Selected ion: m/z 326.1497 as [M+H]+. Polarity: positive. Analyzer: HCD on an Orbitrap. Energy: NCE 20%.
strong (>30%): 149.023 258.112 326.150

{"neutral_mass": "325.1426", "formula": "C18H19N3O3", "fragments": "258.112 C15H16NO3+, 149.023 C8H5O3+", "smiles": "O=C(c1ccc2c(c1)OCO2)N1C2CCC1CC(n1ccnc1)C2"}
